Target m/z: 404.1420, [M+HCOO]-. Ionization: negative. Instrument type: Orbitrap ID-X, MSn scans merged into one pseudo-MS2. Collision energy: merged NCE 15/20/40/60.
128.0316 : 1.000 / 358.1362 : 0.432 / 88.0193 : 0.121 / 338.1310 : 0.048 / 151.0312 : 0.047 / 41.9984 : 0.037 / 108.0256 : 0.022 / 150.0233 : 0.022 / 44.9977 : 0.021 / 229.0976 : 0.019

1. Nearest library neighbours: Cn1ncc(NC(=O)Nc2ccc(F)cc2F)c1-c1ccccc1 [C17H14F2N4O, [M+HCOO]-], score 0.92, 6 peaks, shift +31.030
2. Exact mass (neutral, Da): 359.1445
3. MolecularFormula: C19H19F2N3O2
4. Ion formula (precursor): C20H20F2N3O4-
5. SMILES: Cc1ccc(N2CC(CNC(=O)Nc3c(F)cccc3F)CC2=O)cc1
